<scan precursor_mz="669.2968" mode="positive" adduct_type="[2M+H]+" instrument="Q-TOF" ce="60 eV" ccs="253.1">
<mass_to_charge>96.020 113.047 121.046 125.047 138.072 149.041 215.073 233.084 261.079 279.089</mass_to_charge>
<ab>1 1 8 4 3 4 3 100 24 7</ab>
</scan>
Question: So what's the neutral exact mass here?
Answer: 334.1441
Question: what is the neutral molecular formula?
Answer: C16H19FN4O3
Question: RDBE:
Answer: 9
Question: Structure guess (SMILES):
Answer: CC(C)(C)n1cnc(C(=O)NCC(C(=O)O)c2ccc(F)cc2)n1
